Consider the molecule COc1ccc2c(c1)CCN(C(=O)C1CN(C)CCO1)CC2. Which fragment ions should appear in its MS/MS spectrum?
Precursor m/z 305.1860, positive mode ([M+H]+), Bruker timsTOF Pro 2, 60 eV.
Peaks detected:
70.066 736 C4H8N+
72.081 326 C4H10N+
82.065 108 C5H8N+
91.055 208 C7H7+
98.061 44 C5H8NO+
100.076 999 C5H10NO+
103.056 65 C8H7+
105.070 58 C8H9+
115.055 59 C9H7+
116.062 91 C9H8+
117.070 57 C9H9+
119.049 37 C8H7O+
119.085 123 C9H11+
121.065 109 C8H9O+
131.050 72 C9H7O+
134.074 83 C9H10O+
146.072 121 C10H10O+
149.097 257 C10H13O+
